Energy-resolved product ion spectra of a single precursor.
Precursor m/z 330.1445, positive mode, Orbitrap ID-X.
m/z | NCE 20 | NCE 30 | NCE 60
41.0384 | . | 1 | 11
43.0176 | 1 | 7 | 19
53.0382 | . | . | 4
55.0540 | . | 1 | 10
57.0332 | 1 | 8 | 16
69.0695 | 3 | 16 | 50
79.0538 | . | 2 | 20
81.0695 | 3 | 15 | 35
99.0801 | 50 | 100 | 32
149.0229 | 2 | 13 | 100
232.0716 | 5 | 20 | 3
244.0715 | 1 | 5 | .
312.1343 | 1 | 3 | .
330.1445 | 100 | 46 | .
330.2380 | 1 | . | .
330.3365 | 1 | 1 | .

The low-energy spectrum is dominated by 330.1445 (C17H20N3O4+), the high-energy spectrum by 149.0229 (C8H5O3+).
What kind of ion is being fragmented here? [M+H]+
Provide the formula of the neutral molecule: C17H19N3O4
Elucidated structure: O=C(Nc1cnn(CC2CCOCC2)c1)c1ccc2c(c1)OCO2
